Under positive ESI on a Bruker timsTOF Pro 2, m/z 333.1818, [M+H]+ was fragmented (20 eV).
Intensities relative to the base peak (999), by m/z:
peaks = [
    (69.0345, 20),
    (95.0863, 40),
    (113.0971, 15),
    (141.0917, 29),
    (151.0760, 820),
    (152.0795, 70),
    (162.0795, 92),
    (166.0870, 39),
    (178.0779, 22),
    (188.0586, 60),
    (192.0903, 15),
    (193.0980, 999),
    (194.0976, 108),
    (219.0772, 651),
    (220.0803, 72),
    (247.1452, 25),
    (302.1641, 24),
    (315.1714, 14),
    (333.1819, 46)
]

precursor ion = C18H25N2O4+
formula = C18H24N2O4
groups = methoxy; benzene ring
smiles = COc1ccc(Cc2noc(C3CCOC3C(C)C)n2)cc1OC
name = 3-[(3,4-dimethoxyphenyl)methyl]-5-[2-(propan-2-yl)oxolan-3-yl]-1,2,4-oxadiazole
